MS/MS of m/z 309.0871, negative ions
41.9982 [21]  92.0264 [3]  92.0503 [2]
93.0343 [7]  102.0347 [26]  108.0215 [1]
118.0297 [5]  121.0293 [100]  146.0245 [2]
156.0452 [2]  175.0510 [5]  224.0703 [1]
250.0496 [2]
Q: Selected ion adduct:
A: [M-H]-
Q: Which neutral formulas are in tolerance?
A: C11H15N6O3P (+0.2 ppm), C9H19Cl2F3N4 (+1.6 ppm), C10H11FN8O3 (+1.8 ppm), C8H13F3N8S (+2.5 ppm), C17H14N2O4 (-3.2 ppm); 31 CHNOPSFCl formulas within 5 ppm
Q: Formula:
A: C17H14N2O4
Q: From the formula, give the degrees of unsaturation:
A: 12
Q: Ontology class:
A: Organoheterocyclic compounds > Benzodiazepines > 1,4-benzodiazepines
Q: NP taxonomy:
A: Alkaloids > Anthranilic acid alkaloids
Q: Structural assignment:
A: CN1C(=O)c2ccccc2NC(=O)C12OC2c1cccc(O)c1
Q: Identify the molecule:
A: (-)-Cyclopenol
Q: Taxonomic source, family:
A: Trichocomaceae
Q: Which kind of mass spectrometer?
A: Orbitrap ID-X
Q: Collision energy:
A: 60% (normalized)
